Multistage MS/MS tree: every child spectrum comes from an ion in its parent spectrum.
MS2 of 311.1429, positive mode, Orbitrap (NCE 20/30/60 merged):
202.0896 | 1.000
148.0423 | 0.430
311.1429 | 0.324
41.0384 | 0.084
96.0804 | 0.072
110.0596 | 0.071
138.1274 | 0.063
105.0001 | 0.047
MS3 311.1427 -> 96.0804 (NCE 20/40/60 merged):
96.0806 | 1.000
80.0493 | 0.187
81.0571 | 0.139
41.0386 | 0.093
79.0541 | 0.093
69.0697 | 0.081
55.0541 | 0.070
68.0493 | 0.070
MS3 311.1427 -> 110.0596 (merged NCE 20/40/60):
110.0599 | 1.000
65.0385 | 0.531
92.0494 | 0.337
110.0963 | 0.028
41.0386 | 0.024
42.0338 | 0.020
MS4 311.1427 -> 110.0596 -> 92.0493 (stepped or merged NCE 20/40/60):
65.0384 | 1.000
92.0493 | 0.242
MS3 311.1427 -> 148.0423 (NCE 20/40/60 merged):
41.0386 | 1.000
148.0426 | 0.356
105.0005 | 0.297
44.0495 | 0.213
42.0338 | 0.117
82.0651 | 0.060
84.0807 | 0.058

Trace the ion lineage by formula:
C15H23N2O3S+ -(C9H13NO3S)-> C6H10N+
C15H23N2O3S+ -(C9H15NO2S)-> C6H8NO+ -(H2O)-> C6H6N+
C15H23N2O3S+ -(C10H13NO)-> C5H10NO2S+
Precursor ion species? [M+H]+. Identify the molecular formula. C15H22N2O3S. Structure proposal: Cc1cccc(OCC2CCCN(S(=O)(=O)C3CC3)C2)n1.
